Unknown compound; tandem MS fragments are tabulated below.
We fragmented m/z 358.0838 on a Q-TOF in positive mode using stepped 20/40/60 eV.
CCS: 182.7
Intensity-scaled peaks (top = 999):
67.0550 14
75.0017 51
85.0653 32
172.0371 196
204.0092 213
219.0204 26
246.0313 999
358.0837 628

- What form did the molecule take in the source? [M+H]+
- Determine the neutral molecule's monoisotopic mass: 357.0759
- Write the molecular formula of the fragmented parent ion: C15H15F3N3O2S+
- For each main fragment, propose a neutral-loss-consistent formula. 246.0313 C9H7F3N3S+, 85.0653 C5H9O+
- m/z 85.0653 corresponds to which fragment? C5H9O+
- m/z 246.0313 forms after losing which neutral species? C6H8O2
- Best-fit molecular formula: C15H14F3N3O2S
- Compute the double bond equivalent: 9
- Notes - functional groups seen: amide, benzene ring, trifluoromethyl
- Proposed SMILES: O=C(Nc1nc(-c2cccc(C(F)(F)F)c2)ns1)C1CCOCC1
